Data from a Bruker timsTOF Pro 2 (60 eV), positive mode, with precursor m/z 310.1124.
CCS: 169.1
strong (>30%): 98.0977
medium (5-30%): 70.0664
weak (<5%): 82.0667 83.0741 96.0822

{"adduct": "[M+H]+", "neutral_mass": "309.1044", "formula": "C15H17ClFN3O", "smiles": "CN(Cc1nc(Cc2cccc(Cl)c2F)no1)C1CCC1"}
